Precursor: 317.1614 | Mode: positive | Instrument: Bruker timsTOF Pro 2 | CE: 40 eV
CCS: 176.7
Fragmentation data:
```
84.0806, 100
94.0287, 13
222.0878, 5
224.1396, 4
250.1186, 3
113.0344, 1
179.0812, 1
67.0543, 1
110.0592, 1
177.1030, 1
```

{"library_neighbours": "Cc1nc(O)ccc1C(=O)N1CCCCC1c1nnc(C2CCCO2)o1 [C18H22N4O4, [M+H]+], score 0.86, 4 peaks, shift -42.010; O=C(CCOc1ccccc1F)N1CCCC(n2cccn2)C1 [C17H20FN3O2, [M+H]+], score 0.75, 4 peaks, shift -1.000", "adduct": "[M+H]+", "candidate_formulas": "C11H23F3N4OS (-1.1 ppm), C16H20N4O3 (+1.8 ppm), C12H25FO8 (+2.5 ppm), C9H25N4O6P (+9.3 ppm); 36 CHNOPSFCl formulas within 10 ppm", "formula": "C16H20N4O3", "fragments": "222.0878 C10H12N3O3+; 94.0287 C5H4NO+; 84.0806 C5H10N+", "smiles": "CCOC(=O)c1cnn(C2CCCN(C(=O)c3ccc[nH]3)C2)c1"}
